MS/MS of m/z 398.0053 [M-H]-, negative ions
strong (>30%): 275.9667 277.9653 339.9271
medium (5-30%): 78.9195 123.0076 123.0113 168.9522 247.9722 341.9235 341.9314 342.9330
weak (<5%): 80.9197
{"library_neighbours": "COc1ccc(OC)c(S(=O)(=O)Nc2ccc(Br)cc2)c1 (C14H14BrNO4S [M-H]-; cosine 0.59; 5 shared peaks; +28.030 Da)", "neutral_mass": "399.0140", "formula": "C16H18BrNO4S", "fragments": "339.9271 C12H7BrNO4S-; 78.9195 Br-", "smiles": "CCOc1ccc(OCC)c(S(=O)(=O)Nc2ccc(Br)cc2)c1", "instrument": "Bruker timsTOF Pro 2", "collision_energy": "40 eV", "ccs": "182.4"}
